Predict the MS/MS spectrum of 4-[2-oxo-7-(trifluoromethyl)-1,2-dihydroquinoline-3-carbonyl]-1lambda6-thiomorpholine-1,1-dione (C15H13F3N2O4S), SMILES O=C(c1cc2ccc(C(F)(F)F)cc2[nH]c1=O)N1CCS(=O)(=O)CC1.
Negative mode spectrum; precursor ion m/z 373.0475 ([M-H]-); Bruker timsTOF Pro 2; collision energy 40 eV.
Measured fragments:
90.986[7] "C2H3O2S-",212.033[100] "C10H5F3NO-",255.040[30],281.054[84] "C13H8F3N2O2-",373.048[3] "C15H12F3N2O4S-"
